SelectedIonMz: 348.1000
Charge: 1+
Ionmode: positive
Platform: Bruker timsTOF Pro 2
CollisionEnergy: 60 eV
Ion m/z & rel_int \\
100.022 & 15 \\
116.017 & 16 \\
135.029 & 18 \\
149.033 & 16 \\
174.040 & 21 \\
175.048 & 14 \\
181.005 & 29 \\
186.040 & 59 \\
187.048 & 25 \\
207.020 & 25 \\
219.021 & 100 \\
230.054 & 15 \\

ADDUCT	[M+H]+
NEUTRAL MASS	347.0915
PRECURSOR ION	C14H17F3N3O2S+
FRAGMENTS	219.021 C8H6F3N2S+; 207.020 C7H6F3N2S+; 181.005 C5H4F3N2S+
FORMULA	C14H16F3N3O2S
RDBE	7
GROUPS	lactam, thioether, trifluoromethyl
SMILES	O=C1C(Sc2ccc(C(F)(F)F)nn2)CCN1C1CCOCC1
